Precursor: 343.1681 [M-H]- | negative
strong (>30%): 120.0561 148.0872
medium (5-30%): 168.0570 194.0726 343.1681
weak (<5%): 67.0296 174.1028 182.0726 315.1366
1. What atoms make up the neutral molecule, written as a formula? C17H21FN6O
2. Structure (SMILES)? Cc1nc(N2CCN(c3cc(C4CCC4)ncn3)CC2)[nH]c(=O)c1F
3. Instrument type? Orbitrap ID-X
4. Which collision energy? NCE 45%
